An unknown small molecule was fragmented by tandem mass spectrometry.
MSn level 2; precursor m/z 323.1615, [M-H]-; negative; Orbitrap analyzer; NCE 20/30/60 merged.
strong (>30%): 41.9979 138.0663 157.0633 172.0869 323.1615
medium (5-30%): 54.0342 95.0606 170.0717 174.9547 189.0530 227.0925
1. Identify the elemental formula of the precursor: C17H19N6O-
2. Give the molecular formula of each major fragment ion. 172.0869 C10H10N3-, 157.0633 C9H7N3-, 138.0663 C6H8N3O-
3. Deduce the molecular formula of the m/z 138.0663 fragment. C6H8N3O-
4. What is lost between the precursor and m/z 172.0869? C7H9N3O
5. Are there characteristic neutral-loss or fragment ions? 41.9979 = cyanate
6. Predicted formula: C17H20N6O
7. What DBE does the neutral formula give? 11
8. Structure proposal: Cc1cc(C(=O)NCCc2nnc(-c3ccccc3)n2C)n(C)n1
